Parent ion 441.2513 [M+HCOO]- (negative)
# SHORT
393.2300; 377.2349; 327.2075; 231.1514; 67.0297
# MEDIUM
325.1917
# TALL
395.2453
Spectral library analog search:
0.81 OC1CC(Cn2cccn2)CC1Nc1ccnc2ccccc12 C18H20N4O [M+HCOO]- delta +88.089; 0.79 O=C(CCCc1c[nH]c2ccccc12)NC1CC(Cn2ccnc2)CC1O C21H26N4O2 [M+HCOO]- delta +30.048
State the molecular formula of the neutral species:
C23H32N4O2
Which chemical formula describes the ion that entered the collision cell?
C24H33N4O4-
Assign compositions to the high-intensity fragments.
395.2453 C23H31N4O2-; 231.1514 C14H19N2O-; 67.0297 C3H3N2-
What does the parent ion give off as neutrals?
CH2O2 (formic acid from the adduct) to 395.2453
Best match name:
rac-1-benzyl-N-[(1R,2R)-2-hydroxy-4-[(1H-pyrazol-1-yl)methyl]cyclopentyl]-4-methylpiperidine-4-carboxamide
Annotation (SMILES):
c1ccn(CC2CC(O)C(NC(=O)C3(C)CCN(Cc4ccccc4)CC3)C2)n1
Which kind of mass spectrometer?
Bruker timsTOF Pro 2
Which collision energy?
20/40/60 eV combined
CCS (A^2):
215.5
